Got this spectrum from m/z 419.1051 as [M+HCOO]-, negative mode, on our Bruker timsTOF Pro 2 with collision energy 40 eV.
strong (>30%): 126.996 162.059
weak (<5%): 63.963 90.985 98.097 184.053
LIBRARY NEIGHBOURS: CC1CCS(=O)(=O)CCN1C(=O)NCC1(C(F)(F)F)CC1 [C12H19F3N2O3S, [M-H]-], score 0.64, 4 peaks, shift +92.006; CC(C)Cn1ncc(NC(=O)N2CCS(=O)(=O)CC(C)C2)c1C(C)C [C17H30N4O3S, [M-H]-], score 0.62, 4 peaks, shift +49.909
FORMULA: C16H23ClN2O4S
FRAGMENTS: 162.059 C6H12NO2S-, 126.996 C6H4ClO-, 63.963 O2S-
SMILES: CC(CNC(=O)N1CCS(=O)(=O)CCC1C)Oc1ccc(Cl)cc1
